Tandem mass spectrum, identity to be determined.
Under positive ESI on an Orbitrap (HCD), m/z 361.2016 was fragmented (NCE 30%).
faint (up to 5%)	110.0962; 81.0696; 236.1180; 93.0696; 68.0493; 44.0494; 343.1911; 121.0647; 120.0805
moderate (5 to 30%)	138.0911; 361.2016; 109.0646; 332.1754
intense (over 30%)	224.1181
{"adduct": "[M+H]+", "formula": "C22H24N4O", "smiles": "Cc1cccn2cc(-c3ccc(NC(=O)C4CC45CCNCC5)cc3)nc12"}
